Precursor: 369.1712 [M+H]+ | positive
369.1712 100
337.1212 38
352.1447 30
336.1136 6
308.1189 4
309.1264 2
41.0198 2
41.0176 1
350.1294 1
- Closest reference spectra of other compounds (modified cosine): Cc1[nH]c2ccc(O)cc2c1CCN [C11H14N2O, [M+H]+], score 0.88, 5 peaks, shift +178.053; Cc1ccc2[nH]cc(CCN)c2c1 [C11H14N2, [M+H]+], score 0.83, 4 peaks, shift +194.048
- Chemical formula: C23H20N4O
- Molecular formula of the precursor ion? C23H21N4O+
- Detected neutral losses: H3N (ammonia) to 352.1447
- Chemotaxonomic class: Organoheterocyclic compounds > Quinolines and derivatives > Quinoline carboxamides
- Which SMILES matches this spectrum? Cc1ccc(Nc2c(C(N)=O)cnc3cc(-c4ccncc4)ccc23)cc1C
- Molecule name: cFMS Receptor Inhibitor II
- Which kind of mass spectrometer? Orbitrap ID-X
- Energy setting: merged NCE 15/20/45/60
